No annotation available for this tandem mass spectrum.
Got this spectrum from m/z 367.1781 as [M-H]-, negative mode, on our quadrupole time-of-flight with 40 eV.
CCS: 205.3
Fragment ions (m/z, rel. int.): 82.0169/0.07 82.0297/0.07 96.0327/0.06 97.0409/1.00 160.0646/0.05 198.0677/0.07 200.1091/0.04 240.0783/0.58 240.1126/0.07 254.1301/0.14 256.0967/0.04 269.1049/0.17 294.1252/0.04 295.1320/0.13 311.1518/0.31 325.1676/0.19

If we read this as [M-H]-, the neutral should be 367.1781 + 1.0073 = 368.1854 Da.
10 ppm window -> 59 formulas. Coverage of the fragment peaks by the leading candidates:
C13H24N10OS -0.4 ppm, 99%
C11H26FN8O3P +1.2 ppm, 100%
C20H24N4O3 +1.5 ppm, 100%
Parsimony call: C20H24N4O3 (+1.5 ppm, RDBE 11) beats C11H26FN8O3P, which covers the fragments equally but needs more heteroatom kinds.
Explaining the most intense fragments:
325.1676 C18H21N4O2-, loss of C2H2O
311.1518 C17H19N4O2-, loss of C3H4O
269.1049 C14H13N4O2-, loss of C6H10O
254.1301 C15H16N3O-, loss of C5H7NO2
240.1126 C14H14N3O-, loss of C6H9NO2
240.0783 C13H10N3O2-, loss of C7H13NO
198.0677 C11H8N3O-, loss of C9H15NO2
97.0409 C4H5N2O-, loss of C16H18N2O2
82.0169 C3H2N2O-, loss of C17H21N2O2
Pieces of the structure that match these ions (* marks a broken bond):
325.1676 *Cc1cc(NC(C)C(=O)Nc2cc(C)on2)ccc1N(*)CC1CC1
311.1518 *c1cc(NC(C)C(=O)Nc2cc(C)on2)ccc1N(*)CC1CC1
240.0783 *c1ccc(NC(C)C(=O)Nc2cc(C)on2)cc1*
97.0409 *Nc1cc(C)on1
Output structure Cc1cc(NC(=O)C(C)Nc2ccc3c(c2)CCC(=O)N3CC2CC2)no1, formula C20H24N4O3.
